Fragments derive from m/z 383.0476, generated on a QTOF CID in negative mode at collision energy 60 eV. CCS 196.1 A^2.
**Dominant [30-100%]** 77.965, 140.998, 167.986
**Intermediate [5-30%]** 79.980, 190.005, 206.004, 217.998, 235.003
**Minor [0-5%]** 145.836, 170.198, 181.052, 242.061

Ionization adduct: [M-H]-. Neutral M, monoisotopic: 384.0547. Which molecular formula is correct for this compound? C16H17ClN2O5S. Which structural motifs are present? amide; sulfonamide; benzene ring; furan; aryl chloride. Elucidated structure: C(Oc1ccc(Cl)cc1NC(=O)c1coc(S(N)(=O)=O)c1)C1CCC1. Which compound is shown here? N-[5-chloro-2-(cyclobutylmethoxy)phenyl]-5-sulfamoylfuran-3-carboxamide.
